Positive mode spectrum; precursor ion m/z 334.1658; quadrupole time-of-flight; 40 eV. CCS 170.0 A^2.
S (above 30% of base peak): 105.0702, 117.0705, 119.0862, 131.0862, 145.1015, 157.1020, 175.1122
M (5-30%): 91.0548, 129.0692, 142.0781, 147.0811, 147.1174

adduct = [M+H]+
precursor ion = C18H24NO5+
fragments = 145.1015 C11H13+; 131.0862 C10H11+; 119.0862 C9H11+; 117.0705 C9H9+; 105.0702 C8H9+
formula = C18H23NO5
rdbe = 8
smiles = Cc1ccc(C2(C(=O)N3CCOC(C(=O)O)C3)CCOCC2)cc1
name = 4-[4-(4-methylphenyl)oxane-4-carbonyl]morpholine-2-carboxylic acid
